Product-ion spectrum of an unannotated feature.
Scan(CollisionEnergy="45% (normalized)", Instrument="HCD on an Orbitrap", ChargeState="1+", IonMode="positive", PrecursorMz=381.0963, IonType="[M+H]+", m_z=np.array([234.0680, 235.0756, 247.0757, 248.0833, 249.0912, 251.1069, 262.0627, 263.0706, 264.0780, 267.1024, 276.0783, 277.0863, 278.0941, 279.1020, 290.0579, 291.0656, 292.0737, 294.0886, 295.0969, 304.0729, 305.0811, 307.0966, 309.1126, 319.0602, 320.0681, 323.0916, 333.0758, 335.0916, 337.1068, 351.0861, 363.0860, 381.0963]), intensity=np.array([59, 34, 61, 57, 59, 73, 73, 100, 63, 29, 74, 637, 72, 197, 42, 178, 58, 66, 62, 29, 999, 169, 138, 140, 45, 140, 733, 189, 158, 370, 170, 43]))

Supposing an [M+H]+ ion, M works out to 381.0963 - 1.0073 = 380.0890 Da.
The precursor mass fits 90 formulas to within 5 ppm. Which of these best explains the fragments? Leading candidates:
C11H14F2N6O7 -0.5 ppm, 99%
C16H17ClN4O5 +0.7 ppm, 97%
C13H17F5O7 -1.1 ppm, 99%
C21H16O7 -1.5 ppm, 100%
C12H18FN4O7P -1.8 ppm, 96%
Final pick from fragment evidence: C21H16O7, at -1.5 ppm, RDBE 14.
Working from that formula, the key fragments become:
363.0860 C21H15O6+, loss of water (H2O)
351.0861 C20H15O6+, loss of formaldehyde (CH2O)
335.0916 C20H15O5+, loss of formic acid (or H2O + CO) (CH2O2)
333.0758 C20H13O5+, loss of CH4O2
307.0966 C19H15O4+, loss of C2H2O3
305.0811 C19H13O4+, loss of C2H4O3
291.0656 C18H11O4+, loss of C3H6O3
279.1020 C18H15O3+, loss of C3H2O4
277.0863 C18H13O3+, loss of C3H4O4
Cleavage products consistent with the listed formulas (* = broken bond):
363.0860 *c1c2c(c(-c3ccc4c(c3)OCO4)c3cc(OC)c(OC)cc13)C(=O)OC2
Organisms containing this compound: Cleistanthus collinus, Justicia procumbens, among others
The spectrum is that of Diphyllin, C21H16O7, SMILES COc1cc2c(O)c3c(c(-c4ccc5c(c4)OCO5)c2cc1OC)C(=O)OC3.
